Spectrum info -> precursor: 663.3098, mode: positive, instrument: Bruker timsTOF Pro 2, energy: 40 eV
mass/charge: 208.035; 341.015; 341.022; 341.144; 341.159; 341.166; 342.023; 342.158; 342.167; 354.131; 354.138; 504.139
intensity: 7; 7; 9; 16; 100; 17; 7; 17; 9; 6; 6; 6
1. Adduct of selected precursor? [2M+H]+
2. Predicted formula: C15H20F3N3O2
3. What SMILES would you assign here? c1(C(F)(F)F)n[nH]c2c1CC(C(=O)N1CCCC(O)CC1)CC2
